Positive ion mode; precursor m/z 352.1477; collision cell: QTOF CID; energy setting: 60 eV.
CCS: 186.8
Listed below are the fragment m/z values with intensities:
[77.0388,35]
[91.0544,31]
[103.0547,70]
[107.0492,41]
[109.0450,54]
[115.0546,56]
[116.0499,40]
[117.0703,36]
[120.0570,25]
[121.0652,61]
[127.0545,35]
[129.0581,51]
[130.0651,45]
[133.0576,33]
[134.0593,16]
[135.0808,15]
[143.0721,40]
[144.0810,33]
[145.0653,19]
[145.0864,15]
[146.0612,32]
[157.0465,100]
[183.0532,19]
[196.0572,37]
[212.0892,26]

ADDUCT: [M+H]+
FORMULA: C17H19F2N3O3
SMILES: C1CN(Cc2noc(C3CC3)n2)CC(c2cccc(OC(F)F)c2)O1
NAME: 4-[(5-cyclopropyl-1,2,4-oxadiazol-3-yl)methyl]-2-[3-(difluoromethoxy)phenyl]morpholine
